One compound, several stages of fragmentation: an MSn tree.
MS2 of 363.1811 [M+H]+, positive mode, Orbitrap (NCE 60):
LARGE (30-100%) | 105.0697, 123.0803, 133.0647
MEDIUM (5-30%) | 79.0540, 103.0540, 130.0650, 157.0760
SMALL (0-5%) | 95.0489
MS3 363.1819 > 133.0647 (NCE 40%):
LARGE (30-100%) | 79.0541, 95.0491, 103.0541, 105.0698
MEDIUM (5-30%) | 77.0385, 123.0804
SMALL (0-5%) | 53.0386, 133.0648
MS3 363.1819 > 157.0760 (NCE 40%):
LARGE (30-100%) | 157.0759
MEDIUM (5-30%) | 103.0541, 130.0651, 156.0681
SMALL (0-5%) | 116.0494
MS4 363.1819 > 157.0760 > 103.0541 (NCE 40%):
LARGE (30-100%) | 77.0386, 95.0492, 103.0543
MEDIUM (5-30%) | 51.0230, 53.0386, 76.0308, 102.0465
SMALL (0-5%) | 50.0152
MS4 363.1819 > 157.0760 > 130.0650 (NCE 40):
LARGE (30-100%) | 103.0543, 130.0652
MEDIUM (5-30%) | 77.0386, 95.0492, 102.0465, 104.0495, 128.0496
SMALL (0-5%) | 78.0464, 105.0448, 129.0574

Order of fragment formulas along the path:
C21H23N4O2+ -(C12H14N4O)-> C9H9O+
C21H23N4O2+ -(C11H14N2O2)-> C10H9N2+ -(C2H2N2)-> C8H7+
C21H23N4O2+ -(C11H14N2O2)-> C10H9N2+ -(CHN)-> C9H8N+
FORMULA: C21H22N4O2
SMILES: Cc1cc(C)cc(C(=O)NCC(=O)NCc2ccccc2-n2ccnc2)c1
